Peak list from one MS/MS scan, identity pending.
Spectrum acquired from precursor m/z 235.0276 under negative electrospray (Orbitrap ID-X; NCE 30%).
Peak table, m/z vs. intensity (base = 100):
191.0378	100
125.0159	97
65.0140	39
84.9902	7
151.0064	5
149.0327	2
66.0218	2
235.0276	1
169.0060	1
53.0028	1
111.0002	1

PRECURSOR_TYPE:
[M-H]-
Q: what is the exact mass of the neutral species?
236.0353
The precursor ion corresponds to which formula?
C11H8ClN2O2-
Annotate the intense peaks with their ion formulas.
191.0378 C10H8ClN2-; 125.0159 C7H6Cl-; 65.0140 C3HN2-
Interpret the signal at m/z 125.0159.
C7H6Cl-
Which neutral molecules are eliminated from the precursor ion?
CO2 (carbon dioxide) to 191.0378
Assigned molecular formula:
C11H9ClN2O2
Sum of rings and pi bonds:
8
Which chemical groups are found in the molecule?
carboxylic acid; benzene ring; pyrazole; aryl chloride
Structure, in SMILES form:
n1(Cc2ccc(Cl)cc2)cc(C(=O)O)cn1
